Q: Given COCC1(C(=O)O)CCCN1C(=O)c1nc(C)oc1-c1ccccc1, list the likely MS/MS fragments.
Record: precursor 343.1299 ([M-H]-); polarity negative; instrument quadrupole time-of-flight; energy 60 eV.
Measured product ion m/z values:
# Dominant [>30%]
94.029 95.033 115.042 116.049 145.029 156.047 157.053 158.060 184.040 185.047 209.074 223.086 225.104
# Intermediate [5-30%]
27.012 184.032 184.036
Ion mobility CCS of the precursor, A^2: 207.0
